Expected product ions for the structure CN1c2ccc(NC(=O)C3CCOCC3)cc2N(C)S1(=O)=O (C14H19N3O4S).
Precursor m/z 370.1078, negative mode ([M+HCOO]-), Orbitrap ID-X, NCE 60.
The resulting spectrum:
44.998 134
83.050 29 C5H7O-
111.045 90 C6H7O2-
132.057 26
133.065 50
146.073 35 C8H8N3-
148.088 999 C8H10N3-
162.067 21
172.052 42
230.130 26 C13H16N3O-
244.110 303 C13H14N3O2-
260.141 404 C14H18N3O2-
